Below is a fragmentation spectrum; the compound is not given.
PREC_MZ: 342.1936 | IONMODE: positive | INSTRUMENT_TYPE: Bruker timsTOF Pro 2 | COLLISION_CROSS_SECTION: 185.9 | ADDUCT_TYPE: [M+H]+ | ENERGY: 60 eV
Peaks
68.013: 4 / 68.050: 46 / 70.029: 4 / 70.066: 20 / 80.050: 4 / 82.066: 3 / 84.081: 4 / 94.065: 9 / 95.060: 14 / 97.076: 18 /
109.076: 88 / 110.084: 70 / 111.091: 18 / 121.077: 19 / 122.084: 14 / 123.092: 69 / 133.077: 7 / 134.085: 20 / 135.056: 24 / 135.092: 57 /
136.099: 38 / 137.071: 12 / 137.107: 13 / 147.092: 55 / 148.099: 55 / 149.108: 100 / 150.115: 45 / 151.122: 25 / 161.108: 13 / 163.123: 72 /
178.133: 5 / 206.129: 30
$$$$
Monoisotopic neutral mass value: 341.1852
What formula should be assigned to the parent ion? C18H24N5O2+
Which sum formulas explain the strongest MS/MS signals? 163.123 C10H15N2+, 149.108 C9H13N2+, 123.092 C7H11N2+, 110.084 C6H10N2+, 109.076 C6H9N2+
Label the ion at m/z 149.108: C9H13N2+
Fragment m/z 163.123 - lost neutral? C8H9N3O2
What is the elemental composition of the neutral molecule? C18H23N5O2
Rings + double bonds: 10
Which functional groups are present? amide; piperidine; imidazole; pyrimidine
Identify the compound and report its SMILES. Cc1nc(C2CCCN(C(=O)c3cc(=O)[nH]c(C4CC4)n3)C2)[nH]c1C
